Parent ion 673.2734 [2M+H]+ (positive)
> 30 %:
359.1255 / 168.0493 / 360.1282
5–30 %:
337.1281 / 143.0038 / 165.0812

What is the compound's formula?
C17H16N6O2
Instrument:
Bruker timsTOF Pro 2
Collision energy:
40 eV
Collision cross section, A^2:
243.3
